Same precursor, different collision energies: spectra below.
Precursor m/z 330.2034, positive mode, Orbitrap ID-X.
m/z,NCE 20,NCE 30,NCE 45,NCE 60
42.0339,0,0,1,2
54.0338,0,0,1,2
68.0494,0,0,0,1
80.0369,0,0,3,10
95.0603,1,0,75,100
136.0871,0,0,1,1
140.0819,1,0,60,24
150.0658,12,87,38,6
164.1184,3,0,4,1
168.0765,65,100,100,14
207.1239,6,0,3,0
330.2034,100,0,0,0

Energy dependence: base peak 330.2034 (C16H24N7O+) at low CE -> 95.0603 (C5H7N2+) at high CE.
1. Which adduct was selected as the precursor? [M+H]+
2. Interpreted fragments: 150.0658 C7H8N3O+, 95.0603 C5H7N2+, 80.0369 C4H4N2+
3. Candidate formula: C16H23N7O
4. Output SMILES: C1(c2nncn2CC)CCCN(C(=O)c2cnc(N(C)C)cn2)C1
5. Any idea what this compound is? 5-[3-(4-ethyl-4H-1,2,4-triazol-3-yl)piperidine-1-carbonyl]-N,N-dimethylpyrazin-2-amine
